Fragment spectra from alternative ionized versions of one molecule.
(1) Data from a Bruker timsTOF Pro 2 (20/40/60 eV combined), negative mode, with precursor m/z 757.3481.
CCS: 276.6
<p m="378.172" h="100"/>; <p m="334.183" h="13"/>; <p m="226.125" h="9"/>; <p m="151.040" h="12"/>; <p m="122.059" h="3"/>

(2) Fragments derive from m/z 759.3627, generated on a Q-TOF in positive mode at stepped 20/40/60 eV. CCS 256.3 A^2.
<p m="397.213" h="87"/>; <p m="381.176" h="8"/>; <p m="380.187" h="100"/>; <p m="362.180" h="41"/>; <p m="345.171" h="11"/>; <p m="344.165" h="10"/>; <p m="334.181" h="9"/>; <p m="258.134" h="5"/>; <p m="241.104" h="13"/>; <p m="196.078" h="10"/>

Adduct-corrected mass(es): 379.1777 from 757.3481 as [2M-H]-, 379.1777 from 759.3627 as [2M+H]+.
Formula	C23H25NO4
Fragments	from the [2M+H]+ precursor, 380.187 C23H26NO4+, 344.165 C23H22NO2+, 334.181 C22H24NO2+
Smiles	O=C(Nc1cccc(COCCc2ccccc2)c1)C1CC2(C1)CC2C(=O)O
